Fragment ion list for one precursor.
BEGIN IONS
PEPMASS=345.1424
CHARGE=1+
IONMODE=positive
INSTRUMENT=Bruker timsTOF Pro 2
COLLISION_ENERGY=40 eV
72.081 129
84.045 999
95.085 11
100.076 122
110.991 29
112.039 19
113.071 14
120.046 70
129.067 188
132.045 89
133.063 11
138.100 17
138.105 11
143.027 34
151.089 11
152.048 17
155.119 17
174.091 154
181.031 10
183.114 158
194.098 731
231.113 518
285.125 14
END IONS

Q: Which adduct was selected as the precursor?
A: [M+H]+
Q: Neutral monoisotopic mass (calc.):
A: 344.1348
Q: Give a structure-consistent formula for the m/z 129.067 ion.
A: C5H9N2O2+
Q: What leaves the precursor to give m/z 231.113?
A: C3H5F3O
Q: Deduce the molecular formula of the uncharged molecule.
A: C16H19F3N2O3
Q: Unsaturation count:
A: 7
Q: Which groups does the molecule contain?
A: amide, lactam, benzene ring, trifluoromethyl
Q: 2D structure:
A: CCC(CNC(=O)C1CCC(=O)N1)Oc1ccccc1C(F)(F)F
Q: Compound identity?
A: (2R)-5-oxo-N-{2-[2-(trifluoromethyl)phenoxy]butyl}pyrrolidine-2-carboxamide
